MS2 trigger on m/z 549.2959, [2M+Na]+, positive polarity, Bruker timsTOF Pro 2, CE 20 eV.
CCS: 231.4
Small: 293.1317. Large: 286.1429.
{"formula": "C15H21NO3", "rdbe": "6"}
